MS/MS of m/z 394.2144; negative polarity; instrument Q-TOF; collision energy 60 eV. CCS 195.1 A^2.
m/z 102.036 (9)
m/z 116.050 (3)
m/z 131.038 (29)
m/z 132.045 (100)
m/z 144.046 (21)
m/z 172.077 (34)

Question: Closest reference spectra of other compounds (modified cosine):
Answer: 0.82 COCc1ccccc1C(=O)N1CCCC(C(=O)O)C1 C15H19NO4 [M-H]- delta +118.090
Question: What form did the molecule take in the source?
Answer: [M-H]-
Question: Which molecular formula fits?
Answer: C23H29N3O3
Question: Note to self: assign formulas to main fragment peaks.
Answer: 172.077 C11H10NO-, 144.046 C9H6NO-, 132.045 C8H6NO-, 131.038 C8H5NO-, 102.036 C7H4N-
Question: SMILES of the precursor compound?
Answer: CC1CCN(C(=O)CNC(=O)C2c3ccccc3C(=O)N2C2CC2)CC12CCC2
